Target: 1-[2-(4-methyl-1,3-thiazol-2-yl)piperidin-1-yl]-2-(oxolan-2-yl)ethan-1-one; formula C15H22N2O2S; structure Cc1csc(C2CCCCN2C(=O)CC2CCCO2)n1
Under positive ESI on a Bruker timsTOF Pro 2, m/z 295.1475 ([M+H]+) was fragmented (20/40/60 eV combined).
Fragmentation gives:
295.148 [999]
196.134 [39]
183.096 [276]
182.119 [45]
166.069 [135]
114.038 [40]
100.023 [214]
84.082 [378]
CCS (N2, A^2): 163.2
